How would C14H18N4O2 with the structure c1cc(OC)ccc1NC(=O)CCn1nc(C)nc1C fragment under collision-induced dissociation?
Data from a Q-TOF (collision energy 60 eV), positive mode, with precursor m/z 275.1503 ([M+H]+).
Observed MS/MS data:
77.0387 7
93.0572 4
95.0492 44
98.0713 22
108.0569 4
121.0522 4
122.0604 100
136.0761 4
CCS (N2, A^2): 168.6
